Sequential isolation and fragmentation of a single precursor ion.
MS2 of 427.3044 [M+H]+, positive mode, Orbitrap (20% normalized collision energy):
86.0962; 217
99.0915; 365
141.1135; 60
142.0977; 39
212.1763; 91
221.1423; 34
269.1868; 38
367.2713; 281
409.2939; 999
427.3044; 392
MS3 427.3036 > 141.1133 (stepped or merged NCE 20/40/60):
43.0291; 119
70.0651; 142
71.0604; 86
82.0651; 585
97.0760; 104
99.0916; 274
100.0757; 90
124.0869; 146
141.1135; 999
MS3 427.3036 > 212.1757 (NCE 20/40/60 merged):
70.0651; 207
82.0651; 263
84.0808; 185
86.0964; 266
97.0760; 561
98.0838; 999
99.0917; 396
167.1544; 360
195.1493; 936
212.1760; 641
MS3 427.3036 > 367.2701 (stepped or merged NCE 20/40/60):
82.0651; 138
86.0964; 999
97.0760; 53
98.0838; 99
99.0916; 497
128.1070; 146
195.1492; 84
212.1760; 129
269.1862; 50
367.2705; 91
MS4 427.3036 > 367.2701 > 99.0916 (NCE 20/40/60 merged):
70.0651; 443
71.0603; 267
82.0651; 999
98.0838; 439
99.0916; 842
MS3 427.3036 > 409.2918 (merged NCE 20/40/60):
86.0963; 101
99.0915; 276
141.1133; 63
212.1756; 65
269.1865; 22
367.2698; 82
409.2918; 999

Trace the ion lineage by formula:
C20H39N6O4+ -(C14H26N2O4)-> C6H13N4+
C20H39N6O4+ -(C9H17N3O3)-> C11H22N3O+
C20H39N6O4+ -(CH4N2O)-> C19H35N4O3+ -(C14H24N2O3)-> C5H11N2+
C20H39N6O4+ -(H2O)-> C20H37N6O3+
Q: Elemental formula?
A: C20H38N6O4
Q: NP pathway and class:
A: Amino acids and Peptides; Small peptides
Q: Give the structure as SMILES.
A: CC(=O)NC(CC(C)C)C(=O)NC(CC(C)C)C(=O)NC(C=O)CCCN=C(N)N
Q: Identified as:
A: Leupeptin
